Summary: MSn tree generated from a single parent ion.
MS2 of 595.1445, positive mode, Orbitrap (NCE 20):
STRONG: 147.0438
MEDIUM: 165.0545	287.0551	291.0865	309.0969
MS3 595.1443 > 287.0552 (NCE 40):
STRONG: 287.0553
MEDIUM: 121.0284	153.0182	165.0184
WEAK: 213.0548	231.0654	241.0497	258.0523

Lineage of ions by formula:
C30H27O13+ -(C15H16O7)-> C15H11O6+
Anyone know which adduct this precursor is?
[M+H]+
Write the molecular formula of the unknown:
C30H26O13
What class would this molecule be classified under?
Flavonoids / Flavonoid glycosides
Pathway/superclass/class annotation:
Shikimates and Phenylpropanoids; Flavonoids
In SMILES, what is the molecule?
c1cc(-c2oc3cc(O)cc(O)c3c(=O)c2OC2OC(COC(=O)C=Cc3ccc(O)cc3)C(O)C(O)C2O)ccc1O
Molecule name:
Tiliroside
